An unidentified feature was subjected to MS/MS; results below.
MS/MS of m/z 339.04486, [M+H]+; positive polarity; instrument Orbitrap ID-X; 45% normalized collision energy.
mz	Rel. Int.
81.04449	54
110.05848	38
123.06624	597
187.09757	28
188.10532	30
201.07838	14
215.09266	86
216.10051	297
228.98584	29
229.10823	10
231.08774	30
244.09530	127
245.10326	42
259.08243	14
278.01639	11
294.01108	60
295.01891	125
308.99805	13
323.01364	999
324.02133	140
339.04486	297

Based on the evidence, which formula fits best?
C13H15BrN4O2
Structure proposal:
COc1cc(Cc2cnc(N)nc2N)cc(Br)c1OC
